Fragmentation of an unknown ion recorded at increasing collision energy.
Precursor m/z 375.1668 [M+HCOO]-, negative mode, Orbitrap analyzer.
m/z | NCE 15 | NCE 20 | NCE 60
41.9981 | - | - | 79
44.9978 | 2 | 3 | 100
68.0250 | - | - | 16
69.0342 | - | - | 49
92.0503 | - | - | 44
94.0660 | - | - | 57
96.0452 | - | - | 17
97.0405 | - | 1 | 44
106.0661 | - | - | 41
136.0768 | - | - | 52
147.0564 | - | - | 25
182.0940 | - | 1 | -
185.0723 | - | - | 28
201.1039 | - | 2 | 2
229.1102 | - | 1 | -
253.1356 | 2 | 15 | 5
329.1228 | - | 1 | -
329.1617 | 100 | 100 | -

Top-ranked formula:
C17H22N4O3
Proposed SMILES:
n1nn(CC(=O)NC(C)c2ccccc2)cc1C1(O)CCOCC1
